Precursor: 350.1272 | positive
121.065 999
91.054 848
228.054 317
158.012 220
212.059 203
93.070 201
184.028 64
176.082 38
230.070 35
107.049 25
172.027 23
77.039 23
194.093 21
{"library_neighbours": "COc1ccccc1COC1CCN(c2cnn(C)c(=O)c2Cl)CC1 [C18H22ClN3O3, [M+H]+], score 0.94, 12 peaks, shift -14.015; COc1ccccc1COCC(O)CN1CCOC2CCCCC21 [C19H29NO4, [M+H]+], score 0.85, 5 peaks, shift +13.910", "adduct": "[M+H]+", "candidate_formulas": "C17H20ClN3O3 (+1.7 ppm), C15H22ClF2N3S (+2.4 ppm), C12H17F6N3O2 (-7.4 ppm); 83 CHNOPSFCl formulas within 10 ppm", "formula": "C17H20ClN3O3", "precursor_ion": "C17H21ClN3O3+", "fragments": "228.054 C9H11ClN3O2+; 121.065 C8H9O+; 91.054 C7H7+", "groups": "methoxy, benzene ring, piperidine, aryl chloride", "smiles": "COc1ccccc1COC1CCN(c2cn[nH]c(=O)c2Cl)CC1", "instrument": "Bruker timsTOF Pro 2", "collision_energy": "40 eV", "ccs": "173.4"}
